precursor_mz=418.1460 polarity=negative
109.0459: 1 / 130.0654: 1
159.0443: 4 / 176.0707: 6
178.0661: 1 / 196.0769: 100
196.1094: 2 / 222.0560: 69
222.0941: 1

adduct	[M-H]-
candidate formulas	C25H22FNO4 (0.0 ppm), C18H30NO6PS (+0.3 ppm), C20H23ClFN5O2 (+2.0 ppm), C13H25N9O3S2 (+2.6 ppm), C13H25F4N7S2 (-3.9 ppm); 73 CHNOPSFCl formulas within 5 ppm
formula	C25H22FNO4
smiles	c1cccc2c1C(COC(=O)NC(C)(Cc1ccccc1F)C(=O)O)c1ccccc1-2
instrument	Orbitrap ID-X
collision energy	NCE 15%
